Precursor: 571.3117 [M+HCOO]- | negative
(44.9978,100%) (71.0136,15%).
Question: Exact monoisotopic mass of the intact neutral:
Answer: 526.3142
Question: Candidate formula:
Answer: C28H46O9
Question: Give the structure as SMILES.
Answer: CC(=O)OC(COC1OC(CO)C(O)C(O)C1O)C1(C)C=C2CCC3C(C)(C)C(O)CCC3(C)C2CC1
Question: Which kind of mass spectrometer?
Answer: Orbitrap ID-X
Question: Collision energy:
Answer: NCE 60
